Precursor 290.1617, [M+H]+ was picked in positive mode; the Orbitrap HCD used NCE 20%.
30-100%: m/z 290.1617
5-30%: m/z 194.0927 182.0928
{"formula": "C14H19N5O2", "precursor_ion": "C14H20N5O2+", "fragments": "194.0927 C9H12N3O2+, 182.0928 C8H12N3O2+", "groups": "ester, methoxy, pyrazole", "smiles": "COC(=O)C1CCc2nnc(Cn3nc(C)cc3C)n2C1"}
